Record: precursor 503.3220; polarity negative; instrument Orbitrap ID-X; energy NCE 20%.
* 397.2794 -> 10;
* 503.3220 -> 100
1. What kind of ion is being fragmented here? [M-H]-
2. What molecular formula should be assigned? C27H44N4O5
3. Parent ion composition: C27H43N4O5-
4. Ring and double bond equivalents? 8
5. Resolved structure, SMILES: CCCCCC(=O)NC(Cc1ccc(O)cc1)C(=O)NC(C(=O)NCCCCCC(N)=O)C(C)CC
6. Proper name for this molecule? dihexa
